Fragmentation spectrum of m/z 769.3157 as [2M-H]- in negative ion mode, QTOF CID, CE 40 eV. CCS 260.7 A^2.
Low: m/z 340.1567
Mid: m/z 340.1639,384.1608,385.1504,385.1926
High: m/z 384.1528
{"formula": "C18H22F3N3O3"}
